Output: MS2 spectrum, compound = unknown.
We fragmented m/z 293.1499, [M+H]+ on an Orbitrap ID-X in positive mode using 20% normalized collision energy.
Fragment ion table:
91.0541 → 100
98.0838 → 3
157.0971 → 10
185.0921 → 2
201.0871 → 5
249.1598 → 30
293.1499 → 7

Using [M+H]+, the arithmetic 293.1499 - 1.0073 gives 292.1426 Da for M.
With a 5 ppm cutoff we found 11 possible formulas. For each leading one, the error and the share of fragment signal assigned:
C15H20N2O4 +1.1 ppm, 100%
C8H20N8O2S -1.3 ppm, 75%
C9H21N6O3P +4.6 ppm, 76%
Best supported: C15H20N2O4, mass error +1.1 ppm, RDBE 7.
Interpretation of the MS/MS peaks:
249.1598 C14H21N2O2+, loss of carbon dioxide (CO2)
201.0871 C8H13N2O4+, loss of toluene (C7H8)
157.0971 C7H13N2O2+, loss of C8H8O2
91.0541 C7H7+, loss of C8H14N2O4; benzyl/tropylium
Fragments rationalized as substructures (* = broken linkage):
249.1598 *CN1CCCN(C(=O)OCc2ccccc2)CC1
201.0871 *OC(=O)N1CCCN(CC(=O)O)CC1
157.0971 *N1CCCN(CC(=O)O)CC1
91.0541 *Cc1ccccc1
The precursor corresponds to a C15H20N2O4 species with structure O=C(O)CN1CCCN(C(=O)OCc2ccccc2)CC1.
